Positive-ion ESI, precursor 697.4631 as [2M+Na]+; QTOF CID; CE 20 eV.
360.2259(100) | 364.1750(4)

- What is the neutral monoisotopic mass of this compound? 337.2365
- Neutral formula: C18H31N3O3
- The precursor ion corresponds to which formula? C36H62N6NaO6+
